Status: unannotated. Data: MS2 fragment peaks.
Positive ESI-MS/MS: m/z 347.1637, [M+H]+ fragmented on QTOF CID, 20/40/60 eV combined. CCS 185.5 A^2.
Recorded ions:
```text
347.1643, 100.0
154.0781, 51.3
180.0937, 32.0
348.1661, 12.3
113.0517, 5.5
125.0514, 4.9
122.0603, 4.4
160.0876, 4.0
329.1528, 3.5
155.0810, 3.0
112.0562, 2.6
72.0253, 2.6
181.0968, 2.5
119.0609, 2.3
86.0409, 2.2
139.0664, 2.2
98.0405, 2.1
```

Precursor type [M+H]+; M(neutral) = 347.1637 - 1.0073 = 346.1564 Da.
Got 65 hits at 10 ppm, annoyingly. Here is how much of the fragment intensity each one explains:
C13H20F2N6O3 -0.2 ppm, 91%
C14H24FN4O3P -1.7 ppm, 91%
C15H24ClFN4O2 -2.2 ppm, 88%
C16H19FN6O2 +3.1 ppm, 91%
C11H20ClFN10 +5.6 ppm, 89%
Fragments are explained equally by C16H19FN6O2 and C13H20F2N6O3; identified formula C16H19FN6O2 (+3.1 ppm, RDBE 10).
Top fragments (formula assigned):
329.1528 C16H18FN6O+, loss of water (H2O)
180.0937 C9H11FN3+, loss of C7H9N3O2
154.0781 C7H9FN3+, loss of C9H11N3O2
125.0514 C6H6FN2+, loss of C10H14N4O2
122.0603 C7H8NO+, loss of C9H12FN5O
113.0517 C5H6FN2+, loss of C11H14N4O2
The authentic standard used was 1-[1-(5-fluoro-2,6-dimethylpyrimidin-4-yl)azetidin-3-yl]-4-(3-methyl-1,2,4-oxadiazol-5-yl)pyrrolidin-2-one, C16H19FN6O2, SMILES O=C1CC(c2nc(C)no2)CN1C1CN(c2nc(C)nc(C)c2F)C1.
